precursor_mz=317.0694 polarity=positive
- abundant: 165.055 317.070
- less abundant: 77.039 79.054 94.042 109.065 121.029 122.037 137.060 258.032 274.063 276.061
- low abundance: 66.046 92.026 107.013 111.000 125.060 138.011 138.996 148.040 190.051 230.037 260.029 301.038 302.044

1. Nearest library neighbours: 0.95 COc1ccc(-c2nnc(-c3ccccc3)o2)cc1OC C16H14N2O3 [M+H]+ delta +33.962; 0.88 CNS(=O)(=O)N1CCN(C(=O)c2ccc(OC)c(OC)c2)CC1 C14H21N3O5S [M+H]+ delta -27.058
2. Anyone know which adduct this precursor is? [M+H]+
3. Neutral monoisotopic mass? 316.0615
4. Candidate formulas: C16H13ClN2O3 (+2.1 ppm), C11H18F2O4S2 (+2.1 ppm), C9H10ClFN8O2 (+6.9 ppm), C11H10F6N2O2 (-8.0 ppm); 76 CHNOPSFCl formulas within 10 ppm
5. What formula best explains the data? C16H13ClN2O3
6. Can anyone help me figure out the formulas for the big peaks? 137.060 C8H9O2+, 79.054 C6H7+, 77.039 C6H5+
7. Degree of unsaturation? 11
8. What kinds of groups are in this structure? methoxy; benzene ring; aryl chloride
9. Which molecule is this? 2-(4-chlorophenyl)-5-(3,4-dimethoxyphenyl)-1,3,4-oxadiazole
10. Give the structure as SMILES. COc1ccc(-c2nnc(-c3ccc(Cl)cc3)o2)cc1OC
11. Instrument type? Bruker timsTOF Pro 2
12. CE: 20/40/60 eV combined
13. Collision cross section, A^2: 174.8
